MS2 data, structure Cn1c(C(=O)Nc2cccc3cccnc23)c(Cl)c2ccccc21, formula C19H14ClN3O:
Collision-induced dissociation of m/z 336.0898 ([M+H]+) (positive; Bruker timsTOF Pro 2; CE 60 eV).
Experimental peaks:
123.001; 999 | 164.027; 122 | 192.022; 65 | 128.050; 48 | 171.056; 29 | 143.061; 26
Ion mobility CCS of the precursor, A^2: 174.8
